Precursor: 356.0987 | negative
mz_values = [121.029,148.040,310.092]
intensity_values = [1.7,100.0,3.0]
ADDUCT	[M+HCOO]-
FORMULA	C14H17NO7
FRAGMENTS	148.040 C8H6NO2-
CLASS	Carbohydrates and carbohydrate conjugates
SMILES	OC1C(O)C(CO)OC(Oc2cc(O)ccc2CC#N)C1O
NAME	Ehretioside B
REPORTED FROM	Ehretia philippinensis
INSTRUMENT	Orbitrap ID-X
COLLISION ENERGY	NCE 20%
